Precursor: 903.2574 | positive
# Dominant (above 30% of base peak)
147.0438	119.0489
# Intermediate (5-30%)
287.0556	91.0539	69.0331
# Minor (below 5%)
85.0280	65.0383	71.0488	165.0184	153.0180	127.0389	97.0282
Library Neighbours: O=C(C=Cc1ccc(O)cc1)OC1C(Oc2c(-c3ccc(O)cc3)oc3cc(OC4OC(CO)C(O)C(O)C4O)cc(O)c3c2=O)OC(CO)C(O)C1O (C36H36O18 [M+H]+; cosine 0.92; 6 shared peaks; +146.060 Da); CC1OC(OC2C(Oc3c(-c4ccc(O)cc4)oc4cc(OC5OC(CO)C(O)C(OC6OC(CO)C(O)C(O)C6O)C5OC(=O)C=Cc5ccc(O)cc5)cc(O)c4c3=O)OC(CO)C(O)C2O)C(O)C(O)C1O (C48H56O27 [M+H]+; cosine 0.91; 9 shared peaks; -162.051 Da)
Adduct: [M+H]+
Formula: C42H46O22
Fragments: 287.0556 C15H11O6+, 147.0438 C9H7O2+, 119.0489 C8H7O+, 91.0539 C7H7+, 69.0331 C4H5O+
Np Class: Shikimates and Phenylpropanoids; Flavonoids; Flavonols
Groups: ester; phenol; alcohol; glycoside; benzene ring
Smiles: CC1OC(OC2C(Oc3c(-c4ccc(O)cc4)oc4cc(OC5OC(CO)C(O)C(O)C5OC(=O)C=Cc5ccc(O)cc5)cc(O)c4c3=O)OC(CO)C(O)C2O)C(O)C(O)C1O
Reported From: Allium ursinum
Instrument: Orbitrap ID-X
Collision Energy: 60% (normalized)
